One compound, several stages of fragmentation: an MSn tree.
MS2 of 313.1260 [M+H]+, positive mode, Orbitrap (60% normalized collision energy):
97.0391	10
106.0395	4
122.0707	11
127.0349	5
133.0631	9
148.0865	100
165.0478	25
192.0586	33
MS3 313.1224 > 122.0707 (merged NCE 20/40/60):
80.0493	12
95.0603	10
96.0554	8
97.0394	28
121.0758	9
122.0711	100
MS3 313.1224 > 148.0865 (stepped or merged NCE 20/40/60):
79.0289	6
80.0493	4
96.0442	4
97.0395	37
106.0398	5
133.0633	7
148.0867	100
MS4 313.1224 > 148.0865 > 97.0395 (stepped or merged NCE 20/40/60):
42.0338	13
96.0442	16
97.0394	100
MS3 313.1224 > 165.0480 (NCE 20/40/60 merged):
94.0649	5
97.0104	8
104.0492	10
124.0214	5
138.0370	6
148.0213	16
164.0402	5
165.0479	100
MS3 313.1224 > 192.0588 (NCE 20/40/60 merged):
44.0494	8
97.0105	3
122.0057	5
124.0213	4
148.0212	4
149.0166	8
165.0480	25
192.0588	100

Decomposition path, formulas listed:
C14H16F3N4O+ -(C8H8F3NO)-> C6H8N3+
C14H16F3N4O+ -(C6H6F3NO)-> C8H10N3+
Give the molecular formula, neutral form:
C14H15F3N4O
Tentative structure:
c1ncc(CN2CC(Oc3ccnc(C(F)(F)F)c3)C2)n1C
